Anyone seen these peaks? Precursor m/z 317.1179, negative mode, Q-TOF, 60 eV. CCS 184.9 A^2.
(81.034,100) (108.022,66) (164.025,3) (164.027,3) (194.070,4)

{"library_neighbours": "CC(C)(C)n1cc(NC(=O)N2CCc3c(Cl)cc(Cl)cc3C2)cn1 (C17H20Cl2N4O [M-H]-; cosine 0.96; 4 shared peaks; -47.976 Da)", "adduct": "[M-H]-", "candidate_formulas": "C16H19ClN4O (+1.4 ppm), C15H23ClO5 (+5.6 ppm), C10H21ClF2N4O3 (-5.8 ppm), C9H13F3N10 (-7.9 ppm); 58 CHNOPSFCl formulas within 10 ppm", "formula": "C16H19ClN4O", "precursor_ion": "C16H18ClN4O-", "smiles": "CC(C)n1cc(NC(=O)N2CCc3ccc(Cl)cc3C2)cn1"}
